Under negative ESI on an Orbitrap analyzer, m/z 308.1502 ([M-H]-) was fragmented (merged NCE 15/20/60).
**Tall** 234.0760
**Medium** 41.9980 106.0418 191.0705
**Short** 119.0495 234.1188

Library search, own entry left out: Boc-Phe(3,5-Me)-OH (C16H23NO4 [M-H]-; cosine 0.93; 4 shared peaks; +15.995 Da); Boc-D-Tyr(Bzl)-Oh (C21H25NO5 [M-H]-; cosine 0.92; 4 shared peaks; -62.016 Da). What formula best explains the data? C16H23NO5. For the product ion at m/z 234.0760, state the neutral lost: C4H10O. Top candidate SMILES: CCOc1ccc(CC(NC(=O)OC(C)(C)C)C(=O)O)cc1.
